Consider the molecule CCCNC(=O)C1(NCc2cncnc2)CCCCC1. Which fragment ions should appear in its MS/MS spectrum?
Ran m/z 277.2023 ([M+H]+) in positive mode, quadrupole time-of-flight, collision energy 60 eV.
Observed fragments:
# Small [up to 5%]
81.0440	107.0603	118.0663	146.0976	173.1081
# Medium [5 to 30%]
79.0543	81.0705	83.0610	135.0926	190.1355
# Large [over 30%]
66.0342	93.0455
